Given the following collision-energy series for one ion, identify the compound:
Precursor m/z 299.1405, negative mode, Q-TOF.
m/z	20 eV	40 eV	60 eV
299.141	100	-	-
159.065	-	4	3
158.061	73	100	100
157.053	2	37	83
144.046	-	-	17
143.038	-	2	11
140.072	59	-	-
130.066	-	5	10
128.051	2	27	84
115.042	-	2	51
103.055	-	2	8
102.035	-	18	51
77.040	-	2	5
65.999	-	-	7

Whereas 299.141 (C17H19N2O3-) is the most intense fragment under gentle conditions, 158.061 (C10H8NO-) prevails under harsh ones.
Q: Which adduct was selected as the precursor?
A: [M-H]-
Q: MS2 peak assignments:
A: 158.061 C10H8NO-; 157.053 C10H7NO-; 144.046 C9H6NO-; 143.038 C9H5NO-; 140.072 C7H10NO2-; 128.051 C9H6N-
Q: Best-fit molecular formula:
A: C17H20N2O3
Q: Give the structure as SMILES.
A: Cn1c(C(=O)NCC2(O)CCCC2)cc(=O)c2ccccc21
